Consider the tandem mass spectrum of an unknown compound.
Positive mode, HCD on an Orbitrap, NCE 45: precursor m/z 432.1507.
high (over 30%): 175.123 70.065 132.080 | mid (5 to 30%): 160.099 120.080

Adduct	[M+H]+
Precursor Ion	C20H20F6N3O+
Fragments	175.123 C11H15N2+; 160.099 C10H12N2+; 132.080 C9H10N+; 120.080 C8H10N+; 70.065 C4H8N+
Formula	C20H19F6N3O
Rdbe	10
Smiles	O=C(CN1CCN(c2ccccc2)CC1)Nc1cc(C(F)(F)F)cc(C(F)(F)F)c1
